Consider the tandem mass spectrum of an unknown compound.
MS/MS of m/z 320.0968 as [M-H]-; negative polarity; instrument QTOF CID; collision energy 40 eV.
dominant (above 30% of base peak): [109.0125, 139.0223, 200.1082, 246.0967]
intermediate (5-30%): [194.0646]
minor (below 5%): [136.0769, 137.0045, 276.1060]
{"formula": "C16H19NO4S", "smiles": "O=C(O)C1C2CCCC2CN1C(=O)c1cc2c(s1)CCOC2"}
